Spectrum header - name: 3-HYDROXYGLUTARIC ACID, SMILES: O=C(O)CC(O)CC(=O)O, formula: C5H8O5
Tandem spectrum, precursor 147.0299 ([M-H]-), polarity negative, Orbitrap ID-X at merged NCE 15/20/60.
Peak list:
INTENSE [30-100%] | 85.0288 [C4H5O2-]
MODERATE [5-30%] | 43.0184 [C2H3O-] 147.0291
FAINT [0-5%] | 41.0028 [C2HO-] 59.0133 [C2H3O2-] 87.0081 [C3H3O3-]
